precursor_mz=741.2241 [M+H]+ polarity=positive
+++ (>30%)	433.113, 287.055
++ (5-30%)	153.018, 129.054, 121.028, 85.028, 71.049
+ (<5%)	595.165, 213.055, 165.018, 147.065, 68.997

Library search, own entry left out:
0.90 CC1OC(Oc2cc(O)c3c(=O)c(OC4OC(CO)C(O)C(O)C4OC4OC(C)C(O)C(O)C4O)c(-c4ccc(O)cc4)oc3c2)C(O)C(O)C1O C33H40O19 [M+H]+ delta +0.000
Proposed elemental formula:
C33H40O19
What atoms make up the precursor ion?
C33H41O19+
Top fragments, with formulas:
433.113 C21H21O10+, 287.055 C15H11O6+, 153.018 C7H5O4+
Class-specific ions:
153.018 = flavonoid A-ring RDA ion (1,3A+)
Structural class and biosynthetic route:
Shikimates and Phenylpropanoids / Flavonoids / Flavonols
Inferred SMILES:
CC1OC(OCC2OC(Oc3c(-c4ccc(O)cc4)oc4cc(OC5OC(C)C(O)C(O)C5O)cc(O)c4c3=O)C(O)C(O)C2O)C(O)C(O)C1O
Identified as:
Robinin
List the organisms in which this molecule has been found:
Melilotus officinalis, Phaseolus vulgaris, Oxytropis muricata and 13 more
Which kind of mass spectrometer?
Orbitrap ID-X, MSn scans merged into one pseudo-MS2
Collision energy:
merged NCE 15/20/40/60
